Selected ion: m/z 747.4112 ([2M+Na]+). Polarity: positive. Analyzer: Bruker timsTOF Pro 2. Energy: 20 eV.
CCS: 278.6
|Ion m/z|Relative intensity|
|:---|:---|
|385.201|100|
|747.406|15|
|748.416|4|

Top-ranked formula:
C22H26N4O
How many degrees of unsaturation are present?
12
